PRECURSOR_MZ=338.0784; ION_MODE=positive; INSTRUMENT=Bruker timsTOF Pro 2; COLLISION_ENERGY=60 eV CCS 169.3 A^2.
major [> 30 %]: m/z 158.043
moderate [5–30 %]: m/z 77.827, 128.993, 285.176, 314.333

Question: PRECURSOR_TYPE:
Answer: [M+H]+
Question: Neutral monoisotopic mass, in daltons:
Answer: 337.0708
Question: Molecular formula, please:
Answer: C12H14F3N3O3S
Question: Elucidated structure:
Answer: CCC1C(=O)NCCN1S(=O)(=O)c1ccc(C(F)(F)F)nc1
Question: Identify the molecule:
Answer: 3-ethyl-4-{[6-(trifluoromethyl)pyridin-3-yl]sulfonyl}piperazin-2-one
